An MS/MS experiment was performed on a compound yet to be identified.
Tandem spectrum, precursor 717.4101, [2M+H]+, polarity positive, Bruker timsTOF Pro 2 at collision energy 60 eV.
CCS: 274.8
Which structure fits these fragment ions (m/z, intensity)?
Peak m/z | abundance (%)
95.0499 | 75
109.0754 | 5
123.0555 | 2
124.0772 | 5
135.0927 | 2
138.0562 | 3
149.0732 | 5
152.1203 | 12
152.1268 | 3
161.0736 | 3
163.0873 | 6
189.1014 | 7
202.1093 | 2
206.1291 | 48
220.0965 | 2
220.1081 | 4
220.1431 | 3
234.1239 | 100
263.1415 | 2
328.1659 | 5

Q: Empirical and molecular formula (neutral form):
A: C19H26N4O3
Q: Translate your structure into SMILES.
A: CCN1C(=O)CC(C(=O)N(C)Cc2occc2C)C1c1cnn(C)c1C
